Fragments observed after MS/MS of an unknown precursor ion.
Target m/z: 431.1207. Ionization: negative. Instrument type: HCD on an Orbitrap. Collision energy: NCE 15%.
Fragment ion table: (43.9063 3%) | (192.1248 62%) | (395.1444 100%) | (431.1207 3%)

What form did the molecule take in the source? [M+Cl]-. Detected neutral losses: ClH (hydrogen chloride) to 395.1444. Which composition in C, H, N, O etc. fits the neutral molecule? C17H19F3N6O2. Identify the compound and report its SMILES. CN1CCN(c2cc(NC(=O)Nc3ccc(OC(F)(F)F)cc3)ncn2)CC1.
